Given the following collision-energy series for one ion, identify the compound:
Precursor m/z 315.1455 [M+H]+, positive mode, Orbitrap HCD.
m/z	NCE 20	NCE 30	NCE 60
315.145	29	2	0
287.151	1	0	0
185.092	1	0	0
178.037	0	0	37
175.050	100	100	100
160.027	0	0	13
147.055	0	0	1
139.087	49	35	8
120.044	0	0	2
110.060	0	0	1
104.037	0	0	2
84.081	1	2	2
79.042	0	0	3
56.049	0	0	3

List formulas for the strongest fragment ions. 175.050 C9H7N2O2+, 160.027 C8H4N2O2+, 139.087 C7H11N2O+. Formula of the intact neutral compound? C16H18N4O3. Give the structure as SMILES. COc1cccn2ncc(C(=O)N3CCN(C4CC4)C(=O)C3)c12.
